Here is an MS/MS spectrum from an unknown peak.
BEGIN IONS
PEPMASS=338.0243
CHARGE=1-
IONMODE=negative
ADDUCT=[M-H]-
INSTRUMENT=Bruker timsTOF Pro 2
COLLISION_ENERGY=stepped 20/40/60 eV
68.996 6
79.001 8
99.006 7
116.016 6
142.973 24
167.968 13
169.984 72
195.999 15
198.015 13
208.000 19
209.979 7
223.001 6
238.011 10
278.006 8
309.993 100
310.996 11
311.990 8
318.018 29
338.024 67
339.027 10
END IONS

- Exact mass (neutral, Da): 339.0308
- Write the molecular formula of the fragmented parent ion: C13H12ClF3NO2S-
- For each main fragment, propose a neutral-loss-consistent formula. 318.018 C13H11ClF2NO2S-; 309.993 C11H8ClF3NO2S-; 208.000 C10H7ClNS-; 169.984 C7H5ClNS-; 142.973 C6H4ClS-
- Assign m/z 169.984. C7H5ClNS-
- Which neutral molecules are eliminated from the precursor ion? FH (hydrogen fluoride) to 318.018; C2H4 (ethylene) to 309.993
- MolecularFormula: C13H13ClF3NO2S
- Substructures: amide, thioether, benzene ring, trifluoromethyl, aryl chloride
- Identify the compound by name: N-(6-chloro-3,4-dihydro-2H-1-benzothiopyran-4-yl)-2-(2,2,2-trifluoroethoxy)acetamide
- Identify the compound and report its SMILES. O=C(COCC(F)(F)F)NC1CCSc2ccc(Cl)cc21
